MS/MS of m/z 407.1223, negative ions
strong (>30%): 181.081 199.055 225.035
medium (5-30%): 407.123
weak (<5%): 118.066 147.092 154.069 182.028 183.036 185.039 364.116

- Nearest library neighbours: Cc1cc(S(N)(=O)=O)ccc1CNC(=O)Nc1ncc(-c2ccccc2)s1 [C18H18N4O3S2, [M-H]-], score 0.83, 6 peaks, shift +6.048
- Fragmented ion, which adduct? [M-H]-
- Which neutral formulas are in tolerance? C11H30ClN6O2PS2 (-0.5 ppm), C18H24N4O3S2 (+1.5 ppm), C20H23Cl2FN4 (+2.9 ppm), C13H31Cl2N4O2PS (+3.3 ppm), C13H24F3N2O7P (+5.5 ppm); 192 CHNOPSFCl formulas within 10 ppm
- Formula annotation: C18H24N4O3S2
- Can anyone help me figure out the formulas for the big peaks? 185.039 C7H9N2O2S-, 181.081 C9H13N2S-, 154.069 C8H12NS-
- Structure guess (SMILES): c1cc(CNC(=O)Nc2nc3c(s2)CC(CC)CC3)c(C)cc1S(N)(=O)=O
- MS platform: Bruker timsTOF Pro 2
- Energy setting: 20/40/60 eV combined
- Collision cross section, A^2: 215.5
